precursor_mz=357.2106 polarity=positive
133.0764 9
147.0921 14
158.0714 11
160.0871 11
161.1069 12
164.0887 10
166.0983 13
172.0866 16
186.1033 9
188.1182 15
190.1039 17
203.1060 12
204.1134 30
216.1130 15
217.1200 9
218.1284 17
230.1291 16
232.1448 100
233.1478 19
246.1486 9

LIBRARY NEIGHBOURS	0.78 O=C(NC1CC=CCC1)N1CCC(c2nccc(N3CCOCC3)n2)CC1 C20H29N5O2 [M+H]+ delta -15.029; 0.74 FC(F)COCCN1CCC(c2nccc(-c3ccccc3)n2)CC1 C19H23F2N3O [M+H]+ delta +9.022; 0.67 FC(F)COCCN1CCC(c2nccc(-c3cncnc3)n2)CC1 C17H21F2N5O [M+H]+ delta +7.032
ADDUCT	[M+H]+
FORMULA	C17H26F2N4O2
FRAGMENTS	232.1448 C13H18N3O+; 218.1284 C12H16N3O+; 204.1134 C11H14N3O+
NAME	4-(2-{1-[2-(2,2-difluoroethoxy)ethyl]piperidin-4-yl}pyrimidin-4-yl)morpholine
SMILES	FC(F)COCCN1CCC(c2nccc(N3CCOCC3)n2)CC1
INSTRUMENT	Bruker timsTOF Pro 2
COLLISION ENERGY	60 eV
CCS	184.0
